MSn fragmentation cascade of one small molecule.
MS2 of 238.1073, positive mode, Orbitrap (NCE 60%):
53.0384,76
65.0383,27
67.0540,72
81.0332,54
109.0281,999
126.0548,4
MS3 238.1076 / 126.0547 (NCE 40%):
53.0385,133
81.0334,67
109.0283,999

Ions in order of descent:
C12H16NO4+, minus C6H8O2 gives C6H8NO2+
So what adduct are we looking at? [M+H]+
Neutral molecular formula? C12H15NO4
What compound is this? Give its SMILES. C1CC(NC(=O)c2occc2C)CC1C(=O)O
